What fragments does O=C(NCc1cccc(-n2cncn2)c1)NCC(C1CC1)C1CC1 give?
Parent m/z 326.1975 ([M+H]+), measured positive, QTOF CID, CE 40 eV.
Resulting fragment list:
67.0544: 3 [C5H7+]; 109.1018: 2 [C8H13+]; 126.1283: 4 [C8H16N+]; 131.0610: 6 [C8H7N2+]; 158.0720: 13 [C9H8N3+]; 174.0666: 3; 175.0979: 3 [C9H11N4+]; 201.0779: 100 [C10H9N4O+]
Collision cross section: 180.7
